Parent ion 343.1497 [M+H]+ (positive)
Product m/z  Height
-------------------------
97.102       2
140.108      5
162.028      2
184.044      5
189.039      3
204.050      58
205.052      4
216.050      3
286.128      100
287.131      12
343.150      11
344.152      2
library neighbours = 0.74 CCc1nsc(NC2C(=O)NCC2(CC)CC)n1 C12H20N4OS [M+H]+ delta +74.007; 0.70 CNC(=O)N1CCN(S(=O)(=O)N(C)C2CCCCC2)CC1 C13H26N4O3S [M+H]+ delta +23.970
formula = C14H17F3N6O
precursor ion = C14H18F3N6O+
fragments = 286.128 C12H15F3N5+, 216.050 C7H5F3N5+, 204.050 C6H5F3N5+, 189.039 C6H4F3N4+, 140.108 C8H14NO+
smiles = CCC1(CC)CNC(=O)C1Nc1cc(C(F)(F)F)nc2ncnn12
instrument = Bruker timsTOF Pro 2
collision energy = 40 eV
ccs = 178.5
